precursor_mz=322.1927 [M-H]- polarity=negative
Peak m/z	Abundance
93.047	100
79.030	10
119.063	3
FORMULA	C20H25N3O
GROUPS	amide; benzene ring; pyrimidine
NAME	N-(4-phenylcyclohexyl)-4-(propan-2-yl)pyrimidine-5-carboxamide
SMILES	CC(C)c1ncncc1C(=O)NC1CCC(c2ccccc2)CC1
INSTRUMENT	Bruker timsTOF Pro 2
COLLISION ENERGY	60 eV
CCS	188.5
